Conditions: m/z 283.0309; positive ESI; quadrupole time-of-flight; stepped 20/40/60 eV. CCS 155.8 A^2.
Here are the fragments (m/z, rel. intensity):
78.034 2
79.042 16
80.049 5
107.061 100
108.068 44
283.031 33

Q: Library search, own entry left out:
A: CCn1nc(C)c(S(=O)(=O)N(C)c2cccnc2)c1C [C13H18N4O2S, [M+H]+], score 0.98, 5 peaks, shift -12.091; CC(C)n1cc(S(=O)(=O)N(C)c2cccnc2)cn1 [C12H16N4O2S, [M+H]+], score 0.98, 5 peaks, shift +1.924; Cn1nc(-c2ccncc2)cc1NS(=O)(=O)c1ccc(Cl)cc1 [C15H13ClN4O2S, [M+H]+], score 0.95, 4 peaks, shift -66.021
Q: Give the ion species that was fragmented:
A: [M+H]+
Q: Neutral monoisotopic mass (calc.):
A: 282.0230
Q: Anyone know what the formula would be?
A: C12H11ClN2O2S
Q: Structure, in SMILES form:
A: CN(c1cccnc1)S(=O)(=O)c1ccccc1Cl
